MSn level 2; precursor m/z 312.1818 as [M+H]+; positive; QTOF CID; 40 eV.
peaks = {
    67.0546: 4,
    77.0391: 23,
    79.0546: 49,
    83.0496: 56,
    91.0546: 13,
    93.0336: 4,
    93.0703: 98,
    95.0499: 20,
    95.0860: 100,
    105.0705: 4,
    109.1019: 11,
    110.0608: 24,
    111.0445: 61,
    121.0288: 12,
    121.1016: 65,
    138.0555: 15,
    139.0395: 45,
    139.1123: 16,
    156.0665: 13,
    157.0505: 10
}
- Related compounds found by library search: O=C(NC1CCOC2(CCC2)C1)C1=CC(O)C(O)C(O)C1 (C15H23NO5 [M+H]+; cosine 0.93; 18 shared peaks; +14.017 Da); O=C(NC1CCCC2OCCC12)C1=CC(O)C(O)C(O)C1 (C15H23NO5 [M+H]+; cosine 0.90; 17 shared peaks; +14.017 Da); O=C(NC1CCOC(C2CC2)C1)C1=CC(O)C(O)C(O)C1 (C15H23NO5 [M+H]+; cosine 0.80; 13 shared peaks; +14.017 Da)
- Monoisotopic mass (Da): 311.1733
- Chemical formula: C16H25NO5
- Annotate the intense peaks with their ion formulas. 121.1016 C9H13+; 111.0445 C6H7O2+; 95.0860 C7H11+; 93.0703 C7H9+; 83.0496 C5H7O+
- In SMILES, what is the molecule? O=C(NC1CCOC2(CCCC2)C1)C1=CC(O)C(O)C(O)C1
- Exam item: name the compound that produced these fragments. (3R,4S,5R)-3,4,5-trihydroxy-N-{6-oxaspiro[4.5]decan-9-yl}cyclohex-1-ene-1-carboxamide
